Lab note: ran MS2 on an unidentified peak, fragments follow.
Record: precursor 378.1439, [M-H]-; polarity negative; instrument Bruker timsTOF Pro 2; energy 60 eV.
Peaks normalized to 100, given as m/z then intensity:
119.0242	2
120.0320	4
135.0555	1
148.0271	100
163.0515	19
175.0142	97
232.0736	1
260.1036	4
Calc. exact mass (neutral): 379.1532
Precursor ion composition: C21H20N3O4-
Fragment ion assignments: 260.1036 C13H14N3O3-, 175.0142 C8H3N2O3-, 163.0515 C8H7N2O2-, 148.0271 C7H4N2O2-
Ion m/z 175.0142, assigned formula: C8H3N2O3-
Seeing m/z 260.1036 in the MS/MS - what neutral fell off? C8H6O
Molecular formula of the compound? C21H21N3O4
Sum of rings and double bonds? 13
Please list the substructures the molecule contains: amide, benzene ring, pyrrolidine
Best-matching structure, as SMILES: o1c(=O)n(C)c2ccc(NC(=O)C3CCCN3C(=O)Cc3ccccc3)cc12
